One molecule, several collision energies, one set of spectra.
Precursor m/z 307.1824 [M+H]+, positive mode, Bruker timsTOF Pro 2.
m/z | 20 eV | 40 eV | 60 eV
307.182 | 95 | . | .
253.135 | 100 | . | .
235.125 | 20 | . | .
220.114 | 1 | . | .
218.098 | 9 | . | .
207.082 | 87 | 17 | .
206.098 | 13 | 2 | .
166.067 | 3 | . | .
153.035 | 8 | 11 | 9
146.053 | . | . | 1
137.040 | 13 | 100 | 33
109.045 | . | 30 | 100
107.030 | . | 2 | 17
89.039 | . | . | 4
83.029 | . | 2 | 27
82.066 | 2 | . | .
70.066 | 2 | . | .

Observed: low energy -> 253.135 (C13H18FN2O2+) base peak; high energy -> 109.045 (C7H6F+) base peak.
Question: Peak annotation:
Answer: 253.135 C13H18FN2O2+, 235.125 C13H16FN2O+, 207.082 C12H12FO2+, 206.098 C12H13FNO+, 153.035 C8H6FO2+, 137.040 C8H6FO+, 109.045 C7H6F+, 107.030 C7H4F+
Question: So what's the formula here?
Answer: C17H23FN2O2
Question: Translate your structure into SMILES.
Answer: c1cc(F)c(COCC2CC2)cc1C(=O)N1CCC(CN)C1
